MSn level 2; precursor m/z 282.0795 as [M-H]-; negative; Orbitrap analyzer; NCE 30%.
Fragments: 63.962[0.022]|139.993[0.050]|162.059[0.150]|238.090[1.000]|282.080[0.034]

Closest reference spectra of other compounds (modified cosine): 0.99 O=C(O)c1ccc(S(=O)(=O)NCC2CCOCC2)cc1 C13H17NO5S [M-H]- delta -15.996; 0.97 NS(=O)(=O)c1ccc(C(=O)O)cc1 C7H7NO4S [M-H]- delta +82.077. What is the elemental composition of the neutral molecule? C13H17NO4S. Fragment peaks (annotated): 238.090 C12H16NO2S-, 162.059 C6H12NO2S-, 139.993 C6H4O2S-. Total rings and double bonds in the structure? 6. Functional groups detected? carboxylic acid, sulfonamide, benzene ring. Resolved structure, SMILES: O=C(O)c1ccc(S(=O)(=O)NC2CCCCC2)cc1.
